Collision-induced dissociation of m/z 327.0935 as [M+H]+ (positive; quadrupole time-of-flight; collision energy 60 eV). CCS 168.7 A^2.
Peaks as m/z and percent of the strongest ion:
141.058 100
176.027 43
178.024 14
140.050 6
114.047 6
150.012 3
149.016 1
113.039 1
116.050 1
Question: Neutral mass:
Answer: 326.0856
Question: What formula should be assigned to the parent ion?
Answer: C15H20ClN2O2S+
Question: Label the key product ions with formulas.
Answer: 176.027 C10H7ClN+, 141.058 C10H7N+, 140.050 C10H6N+
Question: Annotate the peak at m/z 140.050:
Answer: C10H6N+
Question: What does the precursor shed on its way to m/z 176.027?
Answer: C5H13NO2S
Question: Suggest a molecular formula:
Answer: C15H19ClN2O2S
Question: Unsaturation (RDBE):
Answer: 7
Question: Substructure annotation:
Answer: secondary amine, benzene ring, pyridine, aryl chloride
Question: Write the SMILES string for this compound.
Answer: CC(C)S(=O)(=O)CCNCc1ccc(Cl)c2cccnc12
